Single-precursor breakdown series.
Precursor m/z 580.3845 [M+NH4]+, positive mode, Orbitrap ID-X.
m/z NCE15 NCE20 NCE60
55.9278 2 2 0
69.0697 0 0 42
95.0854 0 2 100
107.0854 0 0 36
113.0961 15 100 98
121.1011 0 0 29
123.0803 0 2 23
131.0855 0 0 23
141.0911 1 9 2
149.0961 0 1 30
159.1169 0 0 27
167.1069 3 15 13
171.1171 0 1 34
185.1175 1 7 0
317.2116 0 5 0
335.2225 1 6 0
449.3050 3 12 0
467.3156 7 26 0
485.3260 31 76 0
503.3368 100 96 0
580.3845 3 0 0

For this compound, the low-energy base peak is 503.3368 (C30H47O6+) and the high-energy base peak is 95.0854 (C7H11+).
Q: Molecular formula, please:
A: C32H50O8
Q: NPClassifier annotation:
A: Terpenoids / Triterpenoids
Q: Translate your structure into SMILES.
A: C1C(O)C(O)C(C)(C)C2=CCC3C(C)(C(=O)CC4(C)C(C(C)(O)C(=O)CCC(C)(C)OC(C)=O)C(O)CC34C)C12
Q: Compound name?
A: Cucurbitacin IIa
Q: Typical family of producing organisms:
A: Cucurbitaceae
